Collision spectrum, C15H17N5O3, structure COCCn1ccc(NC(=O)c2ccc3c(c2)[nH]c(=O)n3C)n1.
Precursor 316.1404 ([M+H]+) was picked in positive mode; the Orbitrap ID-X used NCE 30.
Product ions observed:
[[59.0491]=7  [136.0505]=12  [142.0974]=4  [149.0709]=45  [168.0768]=26  [175.0502]=86  [298.1299]=100  [316.1404]=24]
